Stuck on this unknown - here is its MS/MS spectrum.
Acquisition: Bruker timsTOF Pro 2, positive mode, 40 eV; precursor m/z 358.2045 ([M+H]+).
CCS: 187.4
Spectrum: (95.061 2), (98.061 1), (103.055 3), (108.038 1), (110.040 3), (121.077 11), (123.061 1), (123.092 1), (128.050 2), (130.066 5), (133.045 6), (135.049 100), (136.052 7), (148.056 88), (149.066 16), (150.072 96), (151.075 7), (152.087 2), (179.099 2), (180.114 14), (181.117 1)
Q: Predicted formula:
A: C19H24FN5O
Q: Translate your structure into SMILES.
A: CN1C(=O)CC(CNC(c2cncc(F)c2)C2CC2)C1c1cnn(C)c1
